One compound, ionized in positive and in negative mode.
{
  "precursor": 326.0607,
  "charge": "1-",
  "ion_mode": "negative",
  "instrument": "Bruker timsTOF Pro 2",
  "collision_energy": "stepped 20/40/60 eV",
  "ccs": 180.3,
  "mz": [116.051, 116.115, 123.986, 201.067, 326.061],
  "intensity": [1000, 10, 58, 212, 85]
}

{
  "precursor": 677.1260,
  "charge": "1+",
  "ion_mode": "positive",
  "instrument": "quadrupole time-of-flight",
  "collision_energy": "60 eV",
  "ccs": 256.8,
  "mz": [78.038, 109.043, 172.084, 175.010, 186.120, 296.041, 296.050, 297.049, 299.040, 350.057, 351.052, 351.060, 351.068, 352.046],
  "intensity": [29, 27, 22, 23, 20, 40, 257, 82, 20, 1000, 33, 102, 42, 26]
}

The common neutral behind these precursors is 327.0680 from 326.0607 as [M-H]-; 327.0684 from 677.1260 as [2M+Na]+.
formula	C16H13N3O3S
fragments	from the [2M+Na]+ precursor, 350.057 C16H13N3NaO3S+
smiles	COC(=O)c1cc(C(=O)Nc2ccsc2)n(-c2ccccc2)n1
